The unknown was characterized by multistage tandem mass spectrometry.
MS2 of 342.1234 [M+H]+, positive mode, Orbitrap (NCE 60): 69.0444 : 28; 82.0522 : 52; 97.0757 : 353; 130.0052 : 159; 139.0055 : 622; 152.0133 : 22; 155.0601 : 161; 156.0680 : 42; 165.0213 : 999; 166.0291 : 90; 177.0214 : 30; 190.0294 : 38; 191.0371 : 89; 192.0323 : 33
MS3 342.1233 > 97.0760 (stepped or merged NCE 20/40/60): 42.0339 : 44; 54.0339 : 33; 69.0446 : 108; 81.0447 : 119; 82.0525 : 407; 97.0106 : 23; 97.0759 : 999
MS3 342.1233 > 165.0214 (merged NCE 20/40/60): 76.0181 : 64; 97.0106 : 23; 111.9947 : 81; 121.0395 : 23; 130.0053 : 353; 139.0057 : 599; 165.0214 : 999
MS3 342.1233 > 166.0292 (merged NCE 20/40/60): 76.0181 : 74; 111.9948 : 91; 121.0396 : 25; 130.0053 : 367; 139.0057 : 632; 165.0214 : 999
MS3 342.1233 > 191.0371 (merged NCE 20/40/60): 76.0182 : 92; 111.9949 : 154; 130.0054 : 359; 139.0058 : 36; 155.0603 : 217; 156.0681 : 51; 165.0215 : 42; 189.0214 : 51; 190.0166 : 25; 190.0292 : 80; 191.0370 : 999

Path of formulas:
C16H17ClN7+ -(C11H8ClN5)-> C5H9N2+
C16H17ClN7+ -(C8H11N5)-> C8H6ClN2+
C16H17ClN7+ -(C8H10N5)-> C8H7ClN2+
Q: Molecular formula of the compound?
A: C16H16ClN7
Q: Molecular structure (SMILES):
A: CCc1nccn1Cc1cn(Cc2cn3cc(Cl)ccc3n2)nn1
